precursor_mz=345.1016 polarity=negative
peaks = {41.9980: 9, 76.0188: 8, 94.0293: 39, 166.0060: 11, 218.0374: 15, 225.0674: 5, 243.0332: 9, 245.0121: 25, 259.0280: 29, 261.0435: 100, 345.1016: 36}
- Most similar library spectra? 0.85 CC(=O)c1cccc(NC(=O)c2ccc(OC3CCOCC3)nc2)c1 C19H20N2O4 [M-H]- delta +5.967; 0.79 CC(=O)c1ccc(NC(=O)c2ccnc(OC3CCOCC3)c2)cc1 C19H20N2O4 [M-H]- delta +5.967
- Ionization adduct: [M-H]-
- Uncharged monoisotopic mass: 346.1084
- Possible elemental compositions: C11H18F4N4O2S (+0.6 ppm), C18H19ClN2O3 (+1.3 ppm), C16H21ClF2N2S (+1.9 ppm), C12H20ClN6O2P (+4.3 ppm), C16H23FO3S2 (+4.7 ppm); 42 CHNOPSFCl formulas within 5 ppm
- So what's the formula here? C18H19ClN2O3
- Precursor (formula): C18H18ClN2O3-
- Top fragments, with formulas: 261.0435 C13H10ClN2O2-; 259.0280 C13H8ClN2O2-; 245.0121 C12H6ClN2O2-; 243.0332 C13H8ClN2O-; 166.0060 C8H5ClNO-; 94.0293 C5H4NO-; 76.0188 C5H2N-; 41.9980 CNO-
- Which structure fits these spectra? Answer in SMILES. Cc1ccc(Cl)cc1NC(=O)c1ccc(OC2CCOCC2)nc1
- Instrument: Orbitrap ID-X
- Energy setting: NCE 45
